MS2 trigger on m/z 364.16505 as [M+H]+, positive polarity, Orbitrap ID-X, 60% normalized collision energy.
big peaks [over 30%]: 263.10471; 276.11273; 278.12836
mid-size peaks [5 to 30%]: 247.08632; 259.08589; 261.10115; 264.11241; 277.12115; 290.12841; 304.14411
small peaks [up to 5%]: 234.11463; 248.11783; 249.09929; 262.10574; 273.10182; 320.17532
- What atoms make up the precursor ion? C21H22N3O3+
- Fragment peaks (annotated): 290.12841 C18H16N3O+; 278.12836 C17H16N3O+; 276.11273 C17H14N3O+; 264.11241 C16H14N3O+; 259.08589 C17H11N2O+
- Molecular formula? C21H21N3O3
- How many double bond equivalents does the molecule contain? 13
- What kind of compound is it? Organoheterocyclic compounds > Quinolines and derivatives > Quinoline carboxylic acids
- Best-matching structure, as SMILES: N(C)c1ncc(-c2ccc3c(=O)c(C(=O)O)cn(C4CC4)c3c2C)cc1C
- Identity: Ozenoxacin
